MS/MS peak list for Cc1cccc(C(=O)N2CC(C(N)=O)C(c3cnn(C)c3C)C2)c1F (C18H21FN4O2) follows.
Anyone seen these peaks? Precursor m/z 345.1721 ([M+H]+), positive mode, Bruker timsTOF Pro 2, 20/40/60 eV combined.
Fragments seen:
#m/z;Abundance;Annotation
83.029;8;
109.045;32;C7H6F+
109.076;6;C6H9N2+
137.040;100;C8H6FO+
147.092;5;C9H11N2+
163.087;2;C9H11N2O+
175.087;3;
180.114;2;
192.113;3;C10H14N3O+
274.135;5;C15H17FN3O+
300.150;2;C17H19FN3O+
328.146;10;C18H19FN3O2+
345.173;28;C18H22FN4O2+
